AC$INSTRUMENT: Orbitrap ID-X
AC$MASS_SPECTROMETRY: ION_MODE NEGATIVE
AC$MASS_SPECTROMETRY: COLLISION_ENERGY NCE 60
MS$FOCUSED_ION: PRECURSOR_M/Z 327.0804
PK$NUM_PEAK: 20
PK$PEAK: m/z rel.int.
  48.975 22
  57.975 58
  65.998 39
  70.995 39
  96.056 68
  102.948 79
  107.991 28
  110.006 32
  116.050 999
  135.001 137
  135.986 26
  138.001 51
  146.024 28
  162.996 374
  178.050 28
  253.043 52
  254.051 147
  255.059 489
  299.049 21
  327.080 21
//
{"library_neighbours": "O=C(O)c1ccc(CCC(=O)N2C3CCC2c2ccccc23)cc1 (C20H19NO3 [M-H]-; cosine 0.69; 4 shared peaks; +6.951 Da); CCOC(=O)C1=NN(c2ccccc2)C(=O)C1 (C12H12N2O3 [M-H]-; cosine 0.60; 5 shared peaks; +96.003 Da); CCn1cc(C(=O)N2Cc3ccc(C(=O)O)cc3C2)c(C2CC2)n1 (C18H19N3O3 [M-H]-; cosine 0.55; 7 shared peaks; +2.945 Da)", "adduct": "[M-H]-", "neutral_mass": "328.0882", "candidate_formulas": "C17H16N2O3S (-1.5 ppm), C11H19Cl2FN4O2 (+2.3 ppm), C10H22ClN4O2PS (-3.9 ppm), C8H15F2N6O4P (+5.0 ppm); 41 CHNOPSFCl formulas within 5 ppm", "formula": "C17H16N2O3S", "fragments": "255.059 C14H11N2OS-, 254.051 C14H10N2OS-, 253.043 C14H9N2OS-, 162.996 C7H3N2OS-, 135.001 C6H3N2S-", "smiles": "CCOC(=O)c1sc2nc(Cc3ccccc3)[nH]c(=O)c2c1C"}
